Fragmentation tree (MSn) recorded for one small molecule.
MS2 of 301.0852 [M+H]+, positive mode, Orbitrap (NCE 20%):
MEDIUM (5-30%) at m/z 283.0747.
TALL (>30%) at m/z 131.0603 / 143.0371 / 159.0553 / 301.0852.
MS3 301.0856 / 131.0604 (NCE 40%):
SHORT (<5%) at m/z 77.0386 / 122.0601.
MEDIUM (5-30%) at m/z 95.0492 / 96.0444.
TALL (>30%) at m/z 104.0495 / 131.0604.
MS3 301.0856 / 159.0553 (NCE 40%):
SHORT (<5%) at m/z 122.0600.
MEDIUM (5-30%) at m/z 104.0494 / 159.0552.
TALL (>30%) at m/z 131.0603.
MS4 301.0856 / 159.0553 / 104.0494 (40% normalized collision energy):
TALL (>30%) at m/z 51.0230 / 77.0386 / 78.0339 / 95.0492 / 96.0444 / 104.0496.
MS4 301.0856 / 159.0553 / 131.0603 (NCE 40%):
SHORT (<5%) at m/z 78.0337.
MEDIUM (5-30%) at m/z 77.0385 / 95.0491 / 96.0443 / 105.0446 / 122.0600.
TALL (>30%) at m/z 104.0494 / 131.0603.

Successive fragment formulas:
C15H14ClN4O+, minus C7H7ClN2O gives C8H7N2+
C15H14ClN4O+, minus C6H7ClN2 gives C9H7N2O+, minus C2HNO gives C7H6N+
C15H14ClN4O+, minus C6H7ClN2 gives C9H7N2O+, minus CO gives C8H7N2+
- Chemical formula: C15H13ClN4O
- Structure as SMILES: O=C(Cc1c[nH]c2ncccc12)NCc1cc(Cl)ccn1
